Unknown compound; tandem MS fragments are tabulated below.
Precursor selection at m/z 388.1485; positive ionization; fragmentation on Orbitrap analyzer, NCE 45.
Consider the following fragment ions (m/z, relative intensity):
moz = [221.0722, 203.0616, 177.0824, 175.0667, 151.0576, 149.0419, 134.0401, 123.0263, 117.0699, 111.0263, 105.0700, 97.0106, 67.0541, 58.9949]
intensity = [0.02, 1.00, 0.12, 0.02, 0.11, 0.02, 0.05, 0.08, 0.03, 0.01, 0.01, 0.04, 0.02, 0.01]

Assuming [M+H]+, subtracting the adduct gives 388.1485 - 1.0073 = 387.1412 Da for the neutral.
Elemental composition C20H22FN3O2S (-1.2 ppm, RDBE 11), picked from 55 formulas within 5 ppm.
My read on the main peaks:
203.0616 C11H8FN2O+, loss of C9H15NOS
177.0824 C10H10FN2+, loss of C10H13NO2S
151.0576 C9H11S+, loss of C11H12FN3O2
123.0263 C7H7S+, loss of C13H16FN3O2
97.0106 C5H5S+, loss of C15H18FN3O2
Assign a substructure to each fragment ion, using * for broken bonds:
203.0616 *C(=O)c1cc(-c2ccc(F)cc2)nn1C
177.0824 *c1cc(-c2ccc(F)cc2)nn1C
151.0576 *CCC(CC*)c1cccs1
97.0106 *C(*)c1cccs1
Record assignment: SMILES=Cn1nc(-c2ccc(F)cc2)cc1C(=O)NCCC(CCO)c1cccs1; formula=C20H22FN3O2S
